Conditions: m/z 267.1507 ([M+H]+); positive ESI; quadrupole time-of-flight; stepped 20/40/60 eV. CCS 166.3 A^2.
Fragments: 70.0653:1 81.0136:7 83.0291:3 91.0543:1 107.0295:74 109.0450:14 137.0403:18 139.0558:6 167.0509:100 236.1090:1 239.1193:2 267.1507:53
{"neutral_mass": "266.1431", "fragments": "167.0509 C9H8FO2+, 137.0403 C8H6FO+, 107.0295 C7H4F+", "diagnostic_ions": "109.0450 = fluorobenzyl", "formula": "C14H19FN2O2", "rdbe": "6", "smiles": "COCc1cc(C(=O)N(C)C2CCNC2)ccc1F"}
